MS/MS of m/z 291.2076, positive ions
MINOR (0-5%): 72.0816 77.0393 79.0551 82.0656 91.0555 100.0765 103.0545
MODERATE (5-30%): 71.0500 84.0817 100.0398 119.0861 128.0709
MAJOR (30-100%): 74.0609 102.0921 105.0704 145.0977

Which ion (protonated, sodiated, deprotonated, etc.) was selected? [M+H]+. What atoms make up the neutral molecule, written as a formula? C17H26N2O2. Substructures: urea; benzene ring. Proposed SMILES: Cc1cccc(C(C)(C)CNC(=O)N(C)C2CCOC2)c1. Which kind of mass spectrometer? Bruker timsTOF Pro 2. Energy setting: 40 eV. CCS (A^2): 171.5.
